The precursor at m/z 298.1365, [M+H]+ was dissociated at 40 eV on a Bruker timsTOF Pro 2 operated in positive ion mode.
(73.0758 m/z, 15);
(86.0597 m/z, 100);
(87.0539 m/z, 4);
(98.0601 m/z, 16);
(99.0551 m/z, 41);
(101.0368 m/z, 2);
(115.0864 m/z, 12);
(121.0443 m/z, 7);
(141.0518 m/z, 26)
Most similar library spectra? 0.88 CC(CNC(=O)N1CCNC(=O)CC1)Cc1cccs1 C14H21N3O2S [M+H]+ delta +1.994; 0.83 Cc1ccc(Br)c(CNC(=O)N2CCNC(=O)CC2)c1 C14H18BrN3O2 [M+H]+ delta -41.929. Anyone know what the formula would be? C14H17F2N3O2. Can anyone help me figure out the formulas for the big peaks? 141.0518 C8H7F2+; 99.0551 C4H7N2O+; 86.0597 C4H8NO+. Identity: N-[2-(2,5-difluorophenyl)ethyl]-5-oxo-1,4-diazepane-1-carboxamide. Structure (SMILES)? O=C1CCN(C(=O)NCCc2cc(F)ccc2F)CCN1.
